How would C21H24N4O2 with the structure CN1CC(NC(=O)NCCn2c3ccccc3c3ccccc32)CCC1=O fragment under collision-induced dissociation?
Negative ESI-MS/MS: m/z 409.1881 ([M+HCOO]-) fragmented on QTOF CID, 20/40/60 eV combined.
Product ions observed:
>30%: 166.0665 [C12H8N-], 363.1836 [C21H23N4O2-]. 5-30%: 196.1091 [C9H14N3O2-], 409.1882. <5%: 170.0928 [C7H12N3O2-].
